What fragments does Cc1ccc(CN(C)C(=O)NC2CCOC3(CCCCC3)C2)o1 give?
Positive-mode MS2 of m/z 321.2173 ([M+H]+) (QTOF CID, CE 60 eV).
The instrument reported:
big peaks, over 30%: [95.050 [C6H7O+] / 135.056 [C7H7N2O+]]
mid-size peaks, 5 to 30%: [67.055 [C5H7+] / 77.039 [C6H5+] / 79.055 [C6H7+] / 81.070 [C6H9+]]
small peaks, up to 5%: [91.055 [C7H7+] / 93.071 [C7H9+]]
CCS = 176.3
